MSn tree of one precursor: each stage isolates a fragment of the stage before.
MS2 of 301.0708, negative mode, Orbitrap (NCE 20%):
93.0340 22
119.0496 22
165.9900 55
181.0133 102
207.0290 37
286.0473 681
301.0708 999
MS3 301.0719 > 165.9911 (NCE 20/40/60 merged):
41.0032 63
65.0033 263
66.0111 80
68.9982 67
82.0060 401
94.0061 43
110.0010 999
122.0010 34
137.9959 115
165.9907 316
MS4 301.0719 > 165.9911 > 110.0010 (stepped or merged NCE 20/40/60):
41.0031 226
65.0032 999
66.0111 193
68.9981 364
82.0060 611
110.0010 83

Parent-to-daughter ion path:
C16H13O6- -(C9H11O)-> C7H2O5- -(C2O2)-> C5H2O3-
Give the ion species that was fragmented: [M-H]-. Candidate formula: C16H14O6. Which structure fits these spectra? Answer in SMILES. COc1c(O)cc2c(c1O)C(=O)CC(c1ccc(O)cc1)O2. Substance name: 6-Methoxynaringenin. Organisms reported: Scutellaria barbata, Scutellaria baicalensis.
